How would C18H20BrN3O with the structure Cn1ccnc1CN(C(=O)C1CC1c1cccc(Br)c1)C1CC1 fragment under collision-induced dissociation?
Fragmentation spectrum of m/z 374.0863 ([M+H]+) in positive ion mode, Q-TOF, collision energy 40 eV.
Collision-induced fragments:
m/z | 83.061 | 95.061 | 115.055 | 116.062 | 144.057 | 152.119
intensity | 0.02 | 1.00 | 0.04 | 0.06 | 0.57 | 0.07
Collision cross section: 185.3
